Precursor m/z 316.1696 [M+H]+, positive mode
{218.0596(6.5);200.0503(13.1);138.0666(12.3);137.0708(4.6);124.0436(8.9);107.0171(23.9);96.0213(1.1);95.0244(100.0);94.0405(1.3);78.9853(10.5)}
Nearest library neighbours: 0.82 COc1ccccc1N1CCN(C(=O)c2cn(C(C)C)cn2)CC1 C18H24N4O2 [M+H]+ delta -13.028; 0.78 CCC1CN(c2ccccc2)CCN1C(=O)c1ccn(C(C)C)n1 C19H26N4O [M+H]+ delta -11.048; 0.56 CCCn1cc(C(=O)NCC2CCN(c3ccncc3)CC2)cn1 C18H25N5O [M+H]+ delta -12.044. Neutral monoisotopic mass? 315.1617. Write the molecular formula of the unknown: C14H25N3O3S. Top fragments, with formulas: 218.0596 C7H12N3O3S+; 200.0503 C7H10N3O2S+; 137.0708 C7H9N2O+; 124.0436 C3H10NO2S+; 107.0171 C3H7O2S+; 95.0244 C4H3N2O+; 78.9853 CH3O2S+. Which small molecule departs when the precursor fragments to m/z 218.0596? C7H14. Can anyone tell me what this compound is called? N-tert-butyl-N-(2-methanesulfonylethyl)-1-(propan-2-yl)-1H-pyrazole-5-carboxamide. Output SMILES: CC(C)n1nccc1C(=O)N(CCS(C)(=O)=O)C(C)(C)C. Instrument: Bruker timsTOF Pro 2. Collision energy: 40 eV. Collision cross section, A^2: 167.1.
